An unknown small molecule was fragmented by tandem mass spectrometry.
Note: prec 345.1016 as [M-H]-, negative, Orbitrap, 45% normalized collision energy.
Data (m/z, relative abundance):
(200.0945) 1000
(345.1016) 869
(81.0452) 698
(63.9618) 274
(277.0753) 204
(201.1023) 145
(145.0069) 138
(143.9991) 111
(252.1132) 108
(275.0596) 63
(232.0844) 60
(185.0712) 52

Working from [M-H]-: M = 345.1016 + 1.0073 = 346.1089 Da.
5 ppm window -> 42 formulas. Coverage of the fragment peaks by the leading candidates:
C10H19N8O2PS -0.2 ppm, 100%
C16H18N4O3S -3.1 ppm, 100%
C10H23ClN4O5S +3.2 ppm, 100%
C9H23N4O6PS +3.7 ppm, 100%
Candidate C16H18N4O3S preferred (-3.1 ppm, RDBE 10); candidates such as C10H19N8O2PS achieve the same coverage only with more heteroatom kinds.
Assign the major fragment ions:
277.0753 C12H13N4O2S-, loss of C4H4O
145.0069 C4H5N2O2S-, loss of C12H12N2O
143.9991 C4H4N2O2S-, loss of C12H13N2O
81.0452 C4H5N2-, loss of C12H12N2O3S
63.9618 O2S-, loss of C16H17N4O
Parts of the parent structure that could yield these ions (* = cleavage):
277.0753 *N1CCc2ccc(NS(=O)(=O)c3cnn(C)c3)cc21
145.0069 *S(=O)(=O)c1cnn(C)c1
143.9991 *S(=O)(=O)c1cnn(C)c1
81.0452 *c1cnn(C)c1
The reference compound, Cn1cc(S(=O)(=O)Nc2ccc3c(c2)N(C(=O)C2CC2)CC3)cn1, has the formula C16H18N4O3S.
